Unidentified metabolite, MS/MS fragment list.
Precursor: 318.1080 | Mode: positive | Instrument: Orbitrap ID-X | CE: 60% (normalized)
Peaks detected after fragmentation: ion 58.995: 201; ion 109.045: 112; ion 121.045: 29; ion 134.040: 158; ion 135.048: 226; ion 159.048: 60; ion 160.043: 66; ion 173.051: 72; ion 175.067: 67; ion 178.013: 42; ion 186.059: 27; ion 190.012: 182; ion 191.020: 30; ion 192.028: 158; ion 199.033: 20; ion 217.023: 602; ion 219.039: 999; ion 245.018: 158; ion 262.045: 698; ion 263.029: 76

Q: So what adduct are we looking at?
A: [M+H]+
Q: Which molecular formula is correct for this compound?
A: C16H16FN3OS
Q: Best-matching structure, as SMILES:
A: CC(C)(C)NC(=O)c1csc2nc(-c3ccc(F)cc3)cn12
